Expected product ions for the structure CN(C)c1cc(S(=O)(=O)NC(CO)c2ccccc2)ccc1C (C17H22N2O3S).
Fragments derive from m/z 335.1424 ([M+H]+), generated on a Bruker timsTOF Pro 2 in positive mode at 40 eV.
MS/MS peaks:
200.0621, 100
120.0814, 40 C8H10N+
215.0856, 31
135.1041, 14 C9H13N+
134.0970, 9 C9H12N+
185.0399, 9
121.0783, 9
103.0549, 7 C8H7+
199.0546, 4
289.1009, 4 C15H17N2O2S+
119.0734, 3 C8H9N+
184.0429, 3 C8H10NO2S+
Ion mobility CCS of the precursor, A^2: 179.8
